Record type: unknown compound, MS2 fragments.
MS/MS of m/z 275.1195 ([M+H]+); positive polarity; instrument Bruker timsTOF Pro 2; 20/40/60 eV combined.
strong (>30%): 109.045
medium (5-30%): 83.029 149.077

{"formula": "C15H15FN2O2", "smiles": "Cc1cc(C(=O)N(Cc2ccccc2F)C2CC2)no1", "name": "N-cyclopropyl-N-[(2-fluorophenyl)methyl]-5-methyl-1,2-oxazole-3-carboxamide"}
